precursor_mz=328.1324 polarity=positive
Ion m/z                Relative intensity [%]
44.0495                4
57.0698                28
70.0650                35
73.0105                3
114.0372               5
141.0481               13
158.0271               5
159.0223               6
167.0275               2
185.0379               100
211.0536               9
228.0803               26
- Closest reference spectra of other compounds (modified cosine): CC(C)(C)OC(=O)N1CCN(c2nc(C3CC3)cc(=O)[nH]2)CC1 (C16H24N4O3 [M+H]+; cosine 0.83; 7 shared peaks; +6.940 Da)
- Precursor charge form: [M+H]+
- Possible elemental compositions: C14H21N3O4S (-0.5 ppm), C15H14FN7O (+2.3 ppm), C7H18F5N7S (-4.1 ppm); 24 CHNOPSFCl formulas within 5 ppm
- Formula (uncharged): C14H21N3O4S
- Formula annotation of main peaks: 228.0803 C9H14N3O2S+, 185.0379 C7H9N2O2S+, 141.0481 C6H9N2S+, 70.0650 C4H8N+, 57.0698 C4H9+
- Which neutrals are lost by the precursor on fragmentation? C5H8O2 (a Boc group, as isobutene + CO2) to 228.0803
- Any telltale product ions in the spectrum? 57.0698 = butyl cation
- Functional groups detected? carboxylic acid; carbamate; piperazine; thiazole
- Give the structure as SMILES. Cc1nc(N2CCN(C(=O)OC(C)(C)C)CC2)sc1C(=O)O
- Instrument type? Orbitrap ID-X
- Energy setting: NCE 60
